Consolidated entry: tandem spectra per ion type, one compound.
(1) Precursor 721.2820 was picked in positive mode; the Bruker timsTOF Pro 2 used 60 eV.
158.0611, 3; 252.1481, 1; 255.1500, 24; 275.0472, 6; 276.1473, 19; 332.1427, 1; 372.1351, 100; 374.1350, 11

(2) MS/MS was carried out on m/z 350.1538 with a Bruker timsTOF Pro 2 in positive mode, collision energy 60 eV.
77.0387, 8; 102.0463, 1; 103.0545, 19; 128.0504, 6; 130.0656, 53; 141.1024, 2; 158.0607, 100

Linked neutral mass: 349.1464 from 721.2820 as [2M+Na]+, 349.1465 from 350.1538 as [M+H]+
{"formula": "C17H23N3O3S", "fragments": "from the [M+H]+ precursor, 158.0607 C10H8NO+; 130.0656 C9H8N+; 128.0504 C9H6N+; 77.0387 C6H5+", "smiles": "Cn1cc(C(=O)N2CCCCC2CNS(C)(=O)=O)c2ccccc21"}
